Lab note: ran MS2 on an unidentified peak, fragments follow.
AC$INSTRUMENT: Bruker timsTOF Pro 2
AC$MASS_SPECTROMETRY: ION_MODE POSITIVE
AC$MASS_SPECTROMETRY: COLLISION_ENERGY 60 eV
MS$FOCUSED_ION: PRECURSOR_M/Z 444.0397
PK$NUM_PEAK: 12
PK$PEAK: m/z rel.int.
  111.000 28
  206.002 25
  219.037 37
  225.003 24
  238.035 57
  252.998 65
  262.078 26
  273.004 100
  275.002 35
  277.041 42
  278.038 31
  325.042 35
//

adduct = [M+H]+
formula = C18H13ClF3N3O3S
smiles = CS(=O)(=O)c1ccc(NC(=O)c2cnn(-c3ccc(Cl)cc3)c2C(F)(F)F)cc1
